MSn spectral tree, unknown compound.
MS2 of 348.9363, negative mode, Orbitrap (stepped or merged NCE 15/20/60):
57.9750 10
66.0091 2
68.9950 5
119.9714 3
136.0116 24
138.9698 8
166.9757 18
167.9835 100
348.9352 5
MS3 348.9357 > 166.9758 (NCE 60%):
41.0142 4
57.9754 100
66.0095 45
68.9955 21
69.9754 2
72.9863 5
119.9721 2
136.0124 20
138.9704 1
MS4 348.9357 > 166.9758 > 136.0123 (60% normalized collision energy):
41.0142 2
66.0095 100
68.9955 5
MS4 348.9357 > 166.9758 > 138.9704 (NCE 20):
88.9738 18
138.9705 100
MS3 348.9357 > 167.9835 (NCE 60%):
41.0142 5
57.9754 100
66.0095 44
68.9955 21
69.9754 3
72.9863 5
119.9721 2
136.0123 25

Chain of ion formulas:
C10H5BrF3N4S- -(C7H5BrN)-> C3F3N3S- -(N2)-> C3F3NS-
Adduct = [M-H]-
Formula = C10H6BrF3N4S
Smiles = FC(F)(F)c1nnc2n1NC(c1ccc(Br)cc1)S2
